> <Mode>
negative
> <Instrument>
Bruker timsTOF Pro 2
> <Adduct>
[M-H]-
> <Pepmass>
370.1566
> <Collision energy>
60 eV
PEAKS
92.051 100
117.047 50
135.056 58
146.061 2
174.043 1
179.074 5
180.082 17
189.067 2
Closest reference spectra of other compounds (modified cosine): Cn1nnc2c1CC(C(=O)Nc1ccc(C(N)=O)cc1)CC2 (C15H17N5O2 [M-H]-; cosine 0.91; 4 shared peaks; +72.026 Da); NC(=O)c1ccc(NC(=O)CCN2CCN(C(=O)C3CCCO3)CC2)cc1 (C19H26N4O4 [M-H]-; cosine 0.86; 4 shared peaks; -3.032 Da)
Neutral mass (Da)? 371.1634
Which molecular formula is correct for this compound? C23H21N3O2
Write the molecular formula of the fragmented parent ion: C23H20N3O2-
Major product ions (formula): 180.082 C13H10N-, 179.074 C13H9N-, 135.056 C7H7N2O-, 117.047 C7H5N2-, 92.051 C6H6N-
The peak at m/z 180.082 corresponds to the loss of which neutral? C10H10N2O2
Deduced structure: CC(Nc1ccc2c(c1)Cc1ccccc1-2)C(=O)Nc1ccc(C(N)=O)cc1
